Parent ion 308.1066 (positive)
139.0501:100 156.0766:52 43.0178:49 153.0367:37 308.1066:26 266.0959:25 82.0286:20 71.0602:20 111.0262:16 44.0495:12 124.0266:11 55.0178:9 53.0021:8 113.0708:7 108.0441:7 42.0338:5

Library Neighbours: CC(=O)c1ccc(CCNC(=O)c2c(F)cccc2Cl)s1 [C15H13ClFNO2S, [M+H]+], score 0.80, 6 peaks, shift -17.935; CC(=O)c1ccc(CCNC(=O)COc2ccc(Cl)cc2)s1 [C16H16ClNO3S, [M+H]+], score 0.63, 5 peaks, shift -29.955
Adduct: [M+H]+
Neutral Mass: 307.0991
Formula: C14H17N3O3S
Smiles: COc1nn(C)cc1C(=O)NCCc1ccc(C(C)=O)s1
Instrument: Orbitrap ID-X, MSn scans merged into one pseudo-MS2
Collision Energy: stepped or merged NCE 15/20/30/40/60
